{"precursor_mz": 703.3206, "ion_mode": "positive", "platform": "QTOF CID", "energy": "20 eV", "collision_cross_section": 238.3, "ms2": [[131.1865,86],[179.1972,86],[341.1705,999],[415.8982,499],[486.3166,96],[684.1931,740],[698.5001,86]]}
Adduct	[2M+Na]+
Formula	C17H20N6O2
Precursor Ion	C34H40N12NaO4+
